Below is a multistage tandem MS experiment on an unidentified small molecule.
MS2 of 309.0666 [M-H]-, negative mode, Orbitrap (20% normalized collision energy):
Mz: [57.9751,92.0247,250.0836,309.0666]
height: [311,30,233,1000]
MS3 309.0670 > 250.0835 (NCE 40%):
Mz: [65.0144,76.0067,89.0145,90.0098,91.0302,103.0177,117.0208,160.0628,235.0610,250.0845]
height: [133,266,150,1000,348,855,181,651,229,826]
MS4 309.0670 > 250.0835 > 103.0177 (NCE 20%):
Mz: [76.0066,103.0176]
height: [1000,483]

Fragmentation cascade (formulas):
C13H9N8S- -(CHNS)-> C12H8N7- -(C7H7N4)-> C5HN3-
What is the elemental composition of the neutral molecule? C13H10N8S
SMILES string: Cn1c(Sc2ncc(C#N)c(N)n2)nnc1-c1ccncc1
